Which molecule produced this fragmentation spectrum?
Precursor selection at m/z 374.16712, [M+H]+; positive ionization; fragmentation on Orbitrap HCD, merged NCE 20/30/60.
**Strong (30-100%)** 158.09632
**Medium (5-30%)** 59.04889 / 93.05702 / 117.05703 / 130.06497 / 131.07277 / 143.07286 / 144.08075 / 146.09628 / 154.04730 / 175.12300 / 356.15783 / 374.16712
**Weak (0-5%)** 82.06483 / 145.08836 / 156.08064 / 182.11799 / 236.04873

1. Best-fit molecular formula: C17H22F3N3O3
2. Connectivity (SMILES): CC(C)(NC(=O)C(F)(F)F)C(=O)N1CCC(O)(Cc2ccccn2)CC1
